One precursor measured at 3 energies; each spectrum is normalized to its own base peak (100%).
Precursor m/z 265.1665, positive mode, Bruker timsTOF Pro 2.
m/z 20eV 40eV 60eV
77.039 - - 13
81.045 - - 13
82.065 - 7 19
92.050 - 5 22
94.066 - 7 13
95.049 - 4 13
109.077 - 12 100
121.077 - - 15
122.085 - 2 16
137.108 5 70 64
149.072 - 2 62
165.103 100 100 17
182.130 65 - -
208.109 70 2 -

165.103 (C9H13N2O+) dominates at low energy and 109.077 (C6H9N2+) at high energy.
State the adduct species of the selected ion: [M+H]+. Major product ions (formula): 208.109 C10H14N3O2+, 182.130 C9H16N3O+, 165.103 C9H13N2O+, 149.072 C8H9N2O+, 137.108 C8H13N2+, 122.085 C7H10N2+, 121.077 C7H9N2+, 109.077 C6H9N2+. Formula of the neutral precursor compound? C13H20N4O2. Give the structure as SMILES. CCc1n[nH]c(=O)c(CNC(=O)NC2CC2)c1CC. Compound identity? 3-cyclopropyl-1-[(5,6-diethyl-3-oxo-2,3-dihydropyridazin-4-yl)methyl]urea.
